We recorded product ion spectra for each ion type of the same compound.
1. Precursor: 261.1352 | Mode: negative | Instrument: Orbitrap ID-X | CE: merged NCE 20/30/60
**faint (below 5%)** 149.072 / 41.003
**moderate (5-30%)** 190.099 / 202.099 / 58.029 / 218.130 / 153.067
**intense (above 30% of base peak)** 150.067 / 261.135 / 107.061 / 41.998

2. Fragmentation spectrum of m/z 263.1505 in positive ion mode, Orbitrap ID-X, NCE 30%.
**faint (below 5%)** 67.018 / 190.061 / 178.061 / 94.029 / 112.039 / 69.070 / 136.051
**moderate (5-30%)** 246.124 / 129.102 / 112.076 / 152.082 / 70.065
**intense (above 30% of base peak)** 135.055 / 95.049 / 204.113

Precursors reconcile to 262.1425 from 261.1352 as [M-H]-, 262.1432 from 263.1505 as [M+H]+.
1. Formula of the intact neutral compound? C13H18N4O2
2. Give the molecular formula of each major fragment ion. from the [M-H]- precursor, 202.099 C11H12N3O-, 190.099 C10H12N3O-, 150.067 C7H8N3O-, 107.061 C6H7N2-, 41.998 CNO-
3. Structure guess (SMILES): Cc1ncc(C(=O)NC2(CC(N)=O)CCC2)c(C)n1
